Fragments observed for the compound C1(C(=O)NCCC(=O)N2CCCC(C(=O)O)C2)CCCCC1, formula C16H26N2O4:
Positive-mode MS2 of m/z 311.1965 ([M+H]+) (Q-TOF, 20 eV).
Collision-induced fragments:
130.0867 = 100
182.1180 = 78
311.1967 = 55
184.0972 = 17
201.1237 = 11
83.0858 = 4
111.0806 = 4
112.0756 = 3
Collision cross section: 176.6
